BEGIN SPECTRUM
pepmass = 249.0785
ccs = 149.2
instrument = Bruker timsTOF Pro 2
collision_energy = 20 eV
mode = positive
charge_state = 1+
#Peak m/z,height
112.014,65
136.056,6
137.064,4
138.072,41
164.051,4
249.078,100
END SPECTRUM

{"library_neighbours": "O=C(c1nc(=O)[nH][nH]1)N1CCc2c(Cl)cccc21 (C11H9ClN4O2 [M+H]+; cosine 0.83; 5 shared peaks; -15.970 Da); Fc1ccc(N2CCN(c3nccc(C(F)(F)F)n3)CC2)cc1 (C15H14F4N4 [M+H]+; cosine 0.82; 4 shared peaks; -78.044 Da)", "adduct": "[M+H]+", "neutral_mass": "248.0710", "formula": "C11H9FN4O2", "fragments": "164.051 C9H7FNO+, 138.072 C8H9FN+, 137.064 C8H8FN+, 136.056 C8H7FN+, 112.014 C3H2N3O2+", "smiles": "O=C(c1nc(=O)[nH][nH]1)N1CCc2ccc(F)cc21"}
